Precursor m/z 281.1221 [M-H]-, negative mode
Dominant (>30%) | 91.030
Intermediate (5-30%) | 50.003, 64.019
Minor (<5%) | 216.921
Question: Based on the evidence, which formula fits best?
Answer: C13H16F2N4O
Question: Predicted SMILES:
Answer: [nH]1c(C#N)ccc1C(=O)NC1CCN(CC(F)F)CC1
Question: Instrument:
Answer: Orbitrap ID-X
Question: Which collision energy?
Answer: 60% (normalized)
